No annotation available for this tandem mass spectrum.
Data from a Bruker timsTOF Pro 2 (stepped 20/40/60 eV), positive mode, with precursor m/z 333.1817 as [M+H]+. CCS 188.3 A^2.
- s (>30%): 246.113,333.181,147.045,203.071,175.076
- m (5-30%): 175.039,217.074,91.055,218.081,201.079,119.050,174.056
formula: C18H24N2O4
smiles: C1CN(CCNC(=O)C2=Cc3cc(OCC)ccc3OC2)CCO1
